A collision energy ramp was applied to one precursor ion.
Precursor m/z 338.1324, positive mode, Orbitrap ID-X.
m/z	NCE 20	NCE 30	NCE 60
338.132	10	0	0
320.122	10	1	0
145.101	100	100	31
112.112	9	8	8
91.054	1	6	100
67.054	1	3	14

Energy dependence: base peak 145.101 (C11H13+) at low CE -> 91.054 (C7H7+) at high CE.
{"adduct": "[M+H]+", "formula": "C19H19N3OS", "smiles": "Cc1ccc2nsnc2c1NC(=O)C1(c2ccccc2)CCCC1"}
